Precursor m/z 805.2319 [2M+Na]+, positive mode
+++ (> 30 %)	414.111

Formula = C18H21N3O5S
Instrument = Bruker timsTOF Pro 2
Collision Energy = stepped 20/40/60 eV
Ccs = 286.6
